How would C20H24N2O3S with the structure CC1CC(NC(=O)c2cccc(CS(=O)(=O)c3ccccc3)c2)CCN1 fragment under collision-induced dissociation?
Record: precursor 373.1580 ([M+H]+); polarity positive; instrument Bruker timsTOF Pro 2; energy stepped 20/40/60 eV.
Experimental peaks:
```
89.039 / 0.04
90.047 / 0.14
98.097 / 0.25
118.042 / 0.20
134.061 / 0.05
232.158 / 0.04
259.043 / 0.32
373.158 / 1.00
```
Collision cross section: 197.3
